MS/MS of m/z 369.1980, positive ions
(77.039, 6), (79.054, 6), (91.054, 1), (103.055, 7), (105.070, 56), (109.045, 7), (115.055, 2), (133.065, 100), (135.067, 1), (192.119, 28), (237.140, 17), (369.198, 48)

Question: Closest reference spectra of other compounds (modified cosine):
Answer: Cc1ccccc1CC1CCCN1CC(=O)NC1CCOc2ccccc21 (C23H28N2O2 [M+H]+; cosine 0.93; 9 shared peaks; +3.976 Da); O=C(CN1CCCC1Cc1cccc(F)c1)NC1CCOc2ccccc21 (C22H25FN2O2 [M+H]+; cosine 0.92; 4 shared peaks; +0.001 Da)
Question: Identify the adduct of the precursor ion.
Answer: [M+H]+
Question: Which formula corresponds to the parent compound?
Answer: C22H25FN2O2
Question: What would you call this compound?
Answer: N-(3,4-dihydro-2H-1-benzopyran-4-yl)-2-{2-[(4-fluorophenyl)methyl]pyrrolidin-1-yl}acetamide
Question: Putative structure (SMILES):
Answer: O=C(CN1CCCC1Cc1ccc(F)cc1)NC1CCOc2ccccc21
Question: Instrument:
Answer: Bruker timsTOF Pro 2
Question: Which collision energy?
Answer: stepped 20/40/60 eV
Question: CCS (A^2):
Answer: 188.9
